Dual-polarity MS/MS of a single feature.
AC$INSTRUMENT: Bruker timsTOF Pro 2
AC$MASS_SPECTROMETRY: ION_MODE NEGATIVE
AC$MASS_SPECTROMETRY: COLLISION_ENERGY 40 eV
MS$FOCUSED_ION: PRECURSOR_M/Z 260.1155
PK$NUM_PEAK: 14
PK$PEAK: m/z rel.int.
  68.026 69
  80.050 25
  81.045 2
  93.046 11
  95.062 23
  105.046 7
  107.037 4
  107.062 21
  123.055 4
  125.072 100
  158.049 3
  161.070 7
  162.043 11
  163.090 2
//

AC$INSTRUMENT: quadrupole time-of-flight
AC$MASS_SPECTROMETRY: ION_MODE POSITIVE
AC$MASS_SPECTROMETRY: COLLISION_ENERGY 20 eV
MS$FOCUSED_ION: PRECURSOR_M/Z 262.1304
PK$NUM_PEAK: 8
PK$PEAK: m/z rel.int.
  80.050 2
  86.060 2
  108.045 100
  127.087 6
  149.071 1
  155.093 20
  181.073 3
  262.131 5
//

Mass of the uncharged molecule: 261.1228 from 260.1155 as [M-H]-; 261.1231 from 262.1304 as [M+H]+.
1. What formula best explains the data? C12H15N5O2
2. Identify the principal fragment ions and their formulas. from the [M-H]- precursor, 125.072 C6H9N2O-, 107.062 C6H7N2-, 95.062 C5H7N2-, 80.050 C5H6N-, 68.026 C2H2N3-
3. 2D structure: Cc1cc[nH]c1C(=O)NC1COCC1n1ccnn1
